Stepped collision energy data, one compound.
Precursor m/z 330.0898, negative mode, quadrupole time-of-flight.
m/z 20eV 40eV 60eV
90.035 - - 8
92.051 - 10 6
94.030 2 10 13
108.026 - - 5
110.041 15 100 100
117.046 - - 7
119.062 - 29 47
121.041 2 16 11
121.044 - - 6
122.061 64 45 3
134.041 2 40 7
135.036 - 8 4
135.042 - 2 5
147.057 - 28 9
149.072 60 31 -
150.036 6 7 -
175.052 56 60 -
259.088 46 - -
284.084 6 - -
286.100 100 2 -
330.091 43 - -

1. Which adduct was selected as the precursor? [M-H]-
2. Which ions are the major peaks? 286.100 C15H13FN3O2-, 259.088 C14H12FN2O2-, 175.052 C9H7N2O2-, 94.030 C5H4NO-, 92.051 C6H6N-
3. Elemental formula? C16H14FN3O4
4. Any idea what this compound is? 1-[1-(4-fluorophenyl)-6-oxo-1,6-dihydropyridazine-3-carbonyl]pyrrolidine-2-carboxylic acid
5. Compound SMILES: O=C(O)C1CCCN1C(=O)c1ccc(=O)n(-c2ccc(F)cc2)n1
